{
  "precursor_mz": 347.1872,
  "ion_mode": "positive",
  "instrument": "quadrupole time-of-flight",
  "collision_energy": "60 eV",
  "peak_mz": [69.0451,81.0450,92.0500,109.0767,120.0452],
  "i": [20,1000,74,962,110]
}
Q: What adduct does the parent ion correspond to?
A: [M+H]+
Q: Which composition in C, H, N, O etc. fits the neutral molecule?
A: C21H22N4O
Q: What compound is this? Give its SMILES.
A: CCn1ccnc1CNc1ccc(C(=O)N2CCc3ccccc32)cc1
